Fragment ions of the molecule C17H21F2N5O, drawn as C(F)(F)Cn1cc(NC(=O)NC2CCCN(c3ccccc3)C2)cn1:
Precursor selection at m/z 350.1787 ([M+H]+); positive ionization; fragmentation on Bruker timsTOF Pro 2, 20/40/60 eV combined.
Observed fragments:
77.039 / 7 [C6H5+]; 104.050 / 14 [C7H6N+]; 106.065 / 4 [C7H8N+]; 118.065 / 8 [C8H8N+]; 130.065 / 6 [C9H8N+]; 132.081 / 21 [C9H10N+]; 158.097 / 16 [C11H12N+]; 160.113 / 100 [C11H14N+]; 177.139 / 27 [C11H17N2+]; 203.118 / 5 [C12H15N2O+]; 350.180 / 45 [C17H22F2N5O+]
